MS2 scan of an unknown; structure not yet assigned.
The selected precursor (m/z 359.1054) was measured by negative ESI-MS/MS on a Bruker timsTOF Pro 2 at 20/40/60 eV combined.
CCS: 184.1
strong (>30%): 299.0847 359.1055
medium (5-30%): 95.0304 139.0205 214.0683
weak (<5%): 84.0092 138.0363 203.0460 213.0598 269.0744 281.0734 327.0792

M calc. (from [M-H]-): 359.1054 + 1.0073 = 360.1127 Da
Accurate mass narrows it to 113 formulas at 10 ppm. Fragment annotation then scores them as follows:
C11H17FN8O3S -0.4 ppm, 100%
C9H19F2N6O5P +1.2 ppm, 100%
C18H17FN2O5 +1.5 ppm, 100%
C12H21N6O3PS -1.9 ppm, 100%
C14H16N8O2S +2.7 ppm, 100%
NOTE: C18H17FN2O5 and C14H16N8O2S tie on coverage -> reporting C18H17FN2O5 (+1.5 ppm, RDBE 11)
Peak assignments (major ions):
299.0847 C16H12FN2O3-, loss of C2H4O2
281.0734 C16H10FN2O2-, loss of C2H6O3
214.0683 C13H9FNO-, loss of C5H7NO4
213.0598 C13H8FNO-, loss of C5H8NO4
203.0460 C10H7N2O3-, loss of C8H9FO2
95.0304 C6H4F-, loss of C12H12N2O5
84.0092 C3H2NO2-, loss of C15H14FNO3
Match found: C18H17FN2O5 / COC(=O)C(O)CNC(=O)c1cccc(NC(=O)c2ccc(F)cc2)c1
